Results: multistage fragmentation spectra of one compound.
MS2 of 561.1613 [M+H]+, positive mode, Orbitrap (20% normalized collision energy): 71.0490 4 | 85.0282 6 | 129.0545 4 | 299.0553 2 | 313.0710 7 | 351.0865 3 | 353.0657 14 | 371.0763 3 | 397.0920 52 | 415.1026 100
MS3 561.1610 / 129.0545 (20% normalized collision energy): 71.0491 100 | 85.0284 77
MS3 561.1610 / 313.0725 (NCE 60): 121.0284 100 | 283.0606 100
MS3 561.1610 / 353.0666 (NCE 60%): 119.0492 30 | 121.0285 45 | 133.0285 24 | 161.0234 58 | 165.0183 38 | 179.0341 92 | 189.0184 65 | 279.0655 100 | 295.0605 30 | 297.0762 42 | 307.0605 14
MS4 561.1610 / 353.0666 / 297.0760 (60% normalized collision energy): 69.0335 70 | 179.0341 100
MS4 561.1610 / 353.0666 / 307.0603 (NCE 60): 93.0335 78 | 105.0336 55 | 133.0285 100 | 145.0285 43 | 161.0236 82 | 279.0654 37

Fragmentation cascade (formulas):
C27H29O13+, minus C21H20O10 gives C6H9O3+
C27H29O13+, minus C10H16O7 gives C17H13O6+
C27H29O13+, minus C8H16O6 gives C19H13O7+, minus C2O2 gives C17H13O5+
C27H29O13+, minus C8H16O6 gives C19H13O7+, minus CH2O2 gives C18H11O5+
State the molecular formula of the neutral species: C27H28O13. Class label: Phenylpropanoids and polyketides > Flavonoids > Flavonoid glycosides. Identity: Apimaysin. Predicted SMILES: CC1OC(c2c(O)cc3oc(-c4ccc(O)cc4)cc(=O)c3c2O)C(OC2OC(C)C(O)C(O)C2O)C(O)C1=O. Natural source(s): Zea mays.
